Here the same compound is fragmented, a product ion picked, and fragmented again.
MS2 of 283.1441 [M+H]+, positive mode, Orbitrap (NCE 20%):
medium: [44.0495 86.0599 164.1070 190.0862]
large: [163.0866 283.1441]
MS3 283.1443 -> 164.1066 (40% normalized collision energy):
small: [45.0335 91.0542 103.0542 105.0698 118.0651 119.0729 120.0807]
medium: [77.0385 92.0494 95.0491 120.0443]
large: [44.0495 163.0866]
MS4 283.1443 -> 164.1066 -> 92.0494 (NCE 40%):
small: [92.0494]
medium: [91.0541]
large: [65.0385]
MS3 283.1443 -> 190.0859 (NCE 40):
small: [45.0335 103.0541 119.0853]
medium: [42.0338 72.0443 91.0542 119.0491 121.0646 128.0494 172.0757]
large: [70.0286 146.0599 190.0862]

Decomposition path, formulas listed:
C17H19N2O2+ -(C7H5NO)-> C10H14NO+ -(C4H8O)-> C6H6N+
C17H19N2O2+ -(C6H7N)-> C11H12NO2+
formula: C17H18N2O2
smiles: O=C(Nc1ccccc1)N1CCOCC1c1ccccc1
